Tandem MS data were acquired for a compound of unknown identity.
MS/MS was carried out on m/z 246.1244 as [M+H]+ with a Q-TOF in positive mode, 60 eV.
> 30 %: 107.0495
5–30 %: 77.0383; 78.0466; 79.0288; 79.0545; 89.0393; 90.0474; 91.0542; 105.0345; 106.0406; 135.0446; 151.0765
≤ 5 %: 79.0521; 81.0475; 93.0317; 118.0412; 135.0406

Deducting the [M+H]+ adduct from the precursor gives 246.1244 - 1.0073 = 245.1171 Da.
Candidate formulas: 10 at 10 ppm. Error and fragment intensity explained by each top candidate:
C10H16FN3O3 -1.8 ppm, 94%
C13H15N3O2 +2.8 ppm, 98%
C11H20NO3P -3.9 ppm, 77%
C8H16ClN7 +6.3 ppm, 84%
Selected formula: C13H15N3O2 (error +2.8 ppm, RDBE 8).
Key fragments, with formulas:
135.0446 C8H7O2+, loss of C5H9N3
107.0495 C7H7O+, loss of C6H9N3O; hydroxybenzyl
105.0345 C7H5O+, loss of C6H11N3O
90.0474 C7H6+, loss of C6H10N3O2
89.0393 C7H5+, loss of C6H11N3O2
79.0545 C6H7+, loss of C7H9N3O2
77.0383 C6H5+, loss of C7H11N3O2; phenyl
Proposed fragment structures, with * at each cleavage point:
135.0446 *c1ccc(OC)c(OC)c1
This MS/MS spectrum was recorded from n1cccnc1NCc1ccc(OC)c(OC)c1, which has the formula C13H15N3O2.
